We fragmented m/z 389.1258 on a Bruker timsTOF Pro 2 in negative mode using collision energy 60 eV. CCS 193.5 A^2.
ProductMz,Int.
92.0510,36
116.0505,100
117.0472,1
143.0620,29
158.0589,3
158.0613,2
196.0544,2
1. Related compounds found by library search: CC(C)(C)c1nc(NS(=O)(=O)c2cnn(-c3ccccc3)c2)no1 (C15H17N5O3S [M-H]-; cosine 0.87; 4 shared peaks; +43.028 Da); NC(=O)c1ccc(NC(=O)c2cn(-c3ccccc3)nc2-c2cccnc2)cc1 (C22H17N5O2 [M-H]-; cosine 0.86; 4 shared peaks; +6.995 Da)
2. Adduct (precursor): [M-H]-
3. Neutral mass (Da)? 390.1328
4. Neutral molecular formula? C21H18N4O4
5. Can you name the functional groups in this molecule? carboxylic acid, amide, benzene ring, pyrazole
6. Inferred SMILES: NC(=O)c1cc(C(=O)N2Cc3ccccc3CC2C(=O)O)nn1-c1ccccc1
